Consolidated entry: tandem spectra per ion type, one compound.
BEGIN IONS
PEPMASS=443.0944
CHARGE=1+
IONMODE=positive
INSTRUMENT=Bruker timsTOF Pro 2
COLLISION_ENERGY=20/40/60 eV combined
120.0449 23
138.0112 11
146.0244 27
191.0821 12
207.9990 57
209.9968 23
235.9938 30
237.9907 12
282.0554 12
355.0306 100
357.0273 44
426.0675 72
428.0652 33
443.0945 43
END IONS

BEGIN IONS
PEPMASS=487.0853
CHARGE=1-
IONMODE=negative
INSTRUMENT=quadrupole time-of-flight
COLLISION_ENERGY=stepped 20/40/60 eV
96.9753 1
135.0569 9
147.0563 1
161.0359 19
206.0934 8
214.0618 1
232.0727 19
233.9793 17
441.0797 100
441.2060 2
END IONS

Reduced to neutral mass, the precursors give 442.0871 from 443.0944 as [M+H]+, 442.0871 from 487.0853 as [M+HCOO]-.
1. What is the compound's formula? C21H19ClN4O3S
2. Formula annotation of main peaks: from the [M+HCOO]- precursor, 441.0797 C21H18ClN4O3S-, 233.9793 C11H5ClNOS-, 232.0727 C11H10N3O3-, 161.0359 C8H5N2O2-, 135.0569 C7H7N2O-
3. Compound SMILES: NC(=O)CCNC(=O)c1cccc(NC(=O)Cc2csc(-c3ccccc3Cl)n2)c1
